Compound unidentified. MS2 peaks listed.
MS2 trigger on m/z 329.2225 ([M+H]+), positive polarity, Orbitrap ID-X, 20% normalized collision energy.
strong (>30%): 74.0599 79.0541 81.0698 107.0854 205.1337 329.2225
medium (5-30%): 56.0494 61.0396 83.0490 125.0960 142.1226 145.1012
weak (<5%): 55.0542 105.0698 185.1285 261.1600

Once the [M+H]+ adduct is accounted for, M = 329.2225 - 1.0073 = 328.2152 Da.
Considering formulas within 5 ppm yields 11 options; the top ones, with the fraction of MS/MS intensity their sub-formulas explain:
C20H28N2O2 +0.4 ppm, 100%
C13H28N8S -1.6 ppm, 48%
C10H26F2N8O2 +1.7 ppm, 52%
C17H29FN2O3 -3.0 ppm, 82%
C15H29ClN6 +3.0 ppm, 54%
Highest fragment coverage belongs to C20H28N2O2, which deviates by +0.4 ppm and has RDBE 8.
Assign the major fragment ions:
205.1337 C12H17N2O+, loss of C8H12O
145.1012 C11H13+, loss of C9H16N2O2
142.1226 C8H16NO+, loss of C12H13NO
107.0854 C8H11+, loss of C12H18N2O2
81.0698 C6H9+, loss of C14H20N2O2
79.0541 C6H7+, loss of C14H22N2O2
74.0599 C3H8NO+, loss of C17H21NO
With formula C20H28N2O2, the structure that explains the spectrum is CC1(C)CC(NC(=O)NC2CCOC(C3CC3)C2)c2ccccc21.
